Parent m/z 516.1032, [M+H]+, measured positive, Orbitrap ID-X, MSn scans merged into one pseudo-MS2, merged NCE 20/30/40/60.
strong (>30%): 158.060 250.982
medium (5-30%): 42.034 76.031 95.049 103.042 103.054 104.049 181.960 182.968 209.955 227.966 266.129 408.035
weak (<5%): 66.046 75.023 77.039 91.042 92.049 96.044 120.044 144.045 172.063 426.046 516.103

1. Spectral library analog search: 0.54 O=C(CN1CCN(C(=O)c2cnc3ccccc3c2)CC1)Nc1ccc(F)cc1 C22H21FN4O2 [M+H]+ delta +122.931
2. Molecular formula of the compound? C26H22BrN5O2
3. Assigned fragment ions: 250.982 C10H8BrN2O+, 158.060 C10H8NO+, 103.042 C7H5N+
4. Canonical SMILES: C#CCN(Cc1cc2c(=O)nc(C)[nH]c2cc1Br)c1ccc(C(=O)NCc2cccnc2)cc1
